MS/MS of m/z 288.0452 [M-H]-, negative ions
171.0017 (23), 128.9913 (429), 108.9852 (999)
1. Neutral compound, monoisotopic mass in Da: 289.0517
2. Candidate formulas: C12H13ClFNO4 (+2.6 ppm), C7H16ClN3O5S (+8.8 ppm), C10H13Cl2N5O (+9.6 ppm); 50 CHNOPSFCl formulas within 10 ppm
3. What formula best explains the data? C12H13ClFNO4
4. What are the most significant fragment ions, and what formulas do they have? 128.9913 C6H3ClF-, 108.9852 C6H2Cl-
5. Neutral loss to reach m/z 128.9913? C6H9NO4
6. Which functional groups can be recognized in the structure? carboxylic acid; amide; methoxy; benzene ring; aryl fluoride; aryl chloride
7. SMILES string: COCC(C)(NC(=O)c1ccc(Cl)c(F)c1)C(=O)O
8. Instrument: Bruker timsTOF Pro 2
9. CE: 60 eV
